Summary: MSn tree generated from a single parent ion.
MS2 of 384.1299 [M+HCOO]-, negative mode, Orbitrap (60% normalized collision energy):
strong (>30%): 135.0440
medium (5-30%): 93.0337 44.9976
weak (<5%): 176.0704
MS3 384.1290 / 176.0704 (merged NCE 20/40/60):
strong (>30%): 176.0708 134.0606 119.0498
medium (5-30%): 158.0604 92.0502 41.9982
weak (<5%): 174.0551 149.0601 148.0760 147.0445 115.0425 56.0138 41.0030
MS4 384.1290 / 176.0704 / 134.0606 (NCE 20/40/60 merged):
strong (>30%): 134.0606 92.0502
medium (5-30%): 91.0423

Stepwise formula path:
C17H22NO9-, minus C7H12O7 gives C10H10NO2-, minus C2H2O gives C8H8NO-
Q: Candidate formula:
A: C16H21NO7
Q: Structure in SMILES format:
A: OC1C(CO)OC(Oc2ccc(C(C)=O)cc2)C(NC(C)=O)C1O
